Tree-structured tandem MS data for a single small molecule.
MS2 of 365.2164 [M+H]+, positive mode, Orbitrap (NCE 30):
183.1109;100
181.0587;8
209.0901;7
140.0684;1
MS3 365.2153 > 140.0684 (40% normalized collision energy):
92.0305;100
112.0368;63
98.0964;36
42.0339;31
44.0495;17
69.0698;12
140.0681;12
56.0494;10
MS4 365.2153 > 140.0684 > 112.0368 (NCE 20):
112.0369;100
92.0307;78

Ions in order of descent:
C16H28F3N4O2+ -(C11H19N3O2)-> C5H9F3N+ -(C2H4)-> C3H5F3N+
{"formula": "C16H27F3N4O2", "smiles": "CC(=O)N1CCC(CNC(=O)N2CCCN(CC(F)(F)F)CC2)CC1"}
